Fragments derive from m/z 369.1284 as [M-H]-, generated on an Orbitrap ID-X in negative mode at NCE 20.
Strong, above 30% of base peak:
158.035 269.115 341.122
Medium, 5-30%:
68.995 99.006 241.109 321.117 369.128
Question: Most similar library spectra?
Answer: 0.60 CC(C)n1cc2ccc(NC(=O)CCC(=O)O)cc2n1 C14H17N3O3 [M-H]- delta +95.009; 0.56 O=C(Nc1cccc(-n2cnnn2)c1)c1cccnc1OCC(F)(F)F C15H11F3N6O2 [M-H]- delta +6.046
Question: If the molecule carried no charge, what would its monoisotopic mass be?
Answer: 370.1365
Question: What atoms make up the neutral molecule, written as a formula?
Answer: C15H17F3N6O2
Question: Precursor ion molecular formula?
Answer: C15H16F3N6O2-
Question: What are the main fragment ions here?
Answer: 269.115 C13H13N6O-; 68.995 CF3-
Question: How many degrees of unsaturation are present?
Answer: 9
Question: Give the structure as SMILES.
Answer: O=C(Nc1ccc(-n2cnnn2)cc1)N1CCCC(OCC(F)(F)F)C1
